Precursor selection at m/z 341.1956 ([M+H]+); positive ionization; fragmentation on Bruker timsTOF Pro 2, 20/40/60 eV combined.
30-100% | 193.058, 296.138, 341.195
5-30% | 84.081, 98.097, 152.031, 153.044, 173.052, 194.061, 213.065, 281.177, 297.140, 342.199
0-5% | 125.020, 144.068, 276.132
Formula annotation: C17H23F3N4. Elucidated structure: CN(C)C1CCN(CCNc2cc(C#N)ccc2C(F)(F)F)CC1.
